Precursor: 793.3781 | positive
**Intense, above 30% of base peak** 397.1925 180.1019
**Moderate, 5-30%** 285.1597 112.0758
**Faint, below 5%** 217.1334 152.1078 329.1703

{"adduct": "[2M+H]+", "neutral_mass": "396.1849", "formula": "C23H25FN2O3", "fragments": "397.1925 C23H26FN2O3+; 285.1597 C17H21N2O2+; 217.1334 C13H17N2O+; 180.1019 C10H14NO2+; 112.0758 C6H10NO+", "groups": "amide; benzene ring; piperidine; aryl fluoride", "smiles": "O=C(Nc1cccc(COc2cccc(F)c2)c1)C1CCN(C(=O)C2CC2)CC1", "name": "1-cyclopropanecarbonyl-N-{3-[(3-fluorophenoxy)methyl]phenyl}piperidine-4-carboxamide", "instrument": "Bruker timsTOF Pro 2", "collision_energy": "40 eV", "ccs": "268.0"}
